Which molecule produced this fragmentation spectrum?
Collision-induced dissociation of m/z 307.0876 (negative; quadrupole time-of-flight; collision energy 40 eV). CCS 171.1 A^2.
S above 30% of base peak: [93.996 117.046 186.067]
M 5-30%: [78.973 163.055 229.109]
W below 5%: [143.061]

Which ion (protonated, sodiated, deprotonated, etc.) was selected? [M-H]-
Q: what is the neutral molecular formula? C13H16N4O3S
Groups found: amide, sulfonamide, benzene ring, piperazine, pyrazole
Structure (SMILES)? S(C)(=O)(=O)N1CCN(C(=O)c2n[nH]c3ccccc23)CC1
